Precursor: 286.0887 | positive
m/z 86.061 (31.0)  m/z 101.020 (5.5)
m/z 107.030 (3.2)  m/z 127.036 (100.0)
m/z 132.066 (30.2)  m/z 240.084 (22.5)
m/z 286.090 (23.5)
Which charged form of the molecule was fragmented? [M+H]+
exact_mass_neutral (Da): 285.0813
Provide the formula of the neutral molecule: C13H13F2NO4
Assigned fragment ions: 132.066 C5H10NO3+; 127.036 C7H5F2+; 86.061 C4H8NO+
Best-matching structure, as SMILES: O=C(O)C1CN(C(=O)Cc2c(F)cccc2F)CCO1
Instrument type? Bruker timsTOF Pro 2
Energy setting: stepped 20/40/60 eV
CCS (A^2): 154.8
